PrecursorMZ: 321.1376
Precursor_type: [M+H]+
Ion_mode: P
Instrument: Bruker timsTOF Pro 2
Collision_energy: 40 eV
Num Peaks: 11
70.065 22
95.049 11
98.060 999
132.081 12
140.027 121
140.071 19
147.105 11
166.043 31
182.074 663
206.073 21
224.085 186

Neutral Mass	320.1292
Precursor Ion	C17H22ClN2O2+
Fragments	224.085 C12H15ClNO+; 182.074 C10H13ClN+; 166.043 C9H9ClN+; 140.027 C7H7ClN+; 98.060 C5H8NO+
Formula	C17H21ClN2O2
Rdbe	8
Groups	amide; lactam; benzene ring; aryl chloride
Smiles	CC1(C)CN(C(=O)CC2CCCC(=O)N2)c2cccc(Cl)c21
